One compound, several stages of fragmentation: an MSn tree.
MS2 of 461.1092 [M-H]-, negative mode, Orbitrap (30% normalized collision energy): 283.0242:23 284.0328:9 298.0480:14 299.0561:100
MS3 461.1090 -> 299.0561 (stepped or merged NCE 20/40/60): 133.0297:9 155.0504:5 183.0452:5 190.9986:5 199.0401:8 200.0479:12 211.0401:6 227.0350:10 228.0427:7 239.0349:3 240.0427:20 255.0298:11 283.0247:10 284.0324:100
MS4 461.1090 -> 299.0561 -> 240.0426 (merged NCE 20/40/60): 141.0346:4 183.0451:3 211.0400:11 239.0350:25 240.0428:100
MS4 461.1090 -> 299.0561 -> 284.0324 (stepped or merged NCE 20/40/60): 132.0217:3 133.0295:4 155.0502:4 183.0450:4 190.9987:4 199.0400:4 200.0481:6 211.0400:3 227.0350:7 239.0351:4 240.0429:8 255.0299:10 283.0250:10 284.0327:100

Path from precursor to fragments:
C22H21O11- -(C6H10O5)-> C16H11O6- -(C2H3O2)-> C14H8O4-
C22H21O11- -(C6H10O5)-> C16H11O6- -(CH3)-> C15H8O6-
{"formula": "C22H22O11", "np_class": "Shikimates and Phenylpropanoids / Isoflavonoids", "smiles": "O(C)c1c(OC2OC(CO)C(O)C(O)C2O)cc2occ(-c3ccc(O)cc3)c(=O)c2c1O", "name": "Tectoridin"}
